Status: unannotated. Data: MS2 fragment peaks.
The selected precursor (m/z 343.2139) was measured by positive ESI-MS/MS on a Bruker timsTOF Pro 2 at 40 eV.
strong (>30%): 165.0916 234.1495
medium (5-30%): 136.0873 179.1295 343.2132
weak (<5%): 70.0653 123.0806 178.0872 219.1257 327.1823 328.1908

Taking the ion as [M+H]+, the neutral mass is 343.2139 - 1.0073 = 342.2066 Da.
Of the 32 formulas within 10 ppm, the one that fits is C19H26N4O2 (+3.1 ppm, RDBE 9).
Proposed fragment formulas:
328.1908 C18H24N4O2+, loss of a methyl radical (CH3)
234.1495 C14H20NO2+, loss of C5H7N3
179.1295 C9H15N4+, loss of C10H12O2
165.0916 C10H13O2+, loss of C9H14N4
136.0873 C7H10N3+, loss of C12H17NO2
70.0653 C4H8N+, loss of C15H19N3O2
Annotation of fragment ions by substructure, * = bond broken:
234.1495 *CCN(CC*)C(=O)c1cc(C(C)(C)C)oc1C
179.1295 *N1CCN(c2ccnc(C)n2)CC1
165.0916 *C(=O)c1cc(C(C)(C)C)oc1C
These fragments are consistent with 4-[4-(5-tert-butyl-2-methylfuran-3-carbonyl)piperazin-1-yl]-2-methylpyrimidine, C19H26N4O2 (Cc1nccc(N2CCN(C(=O)c3cc(C(C)(C)C)oc3C)CC2)n1).
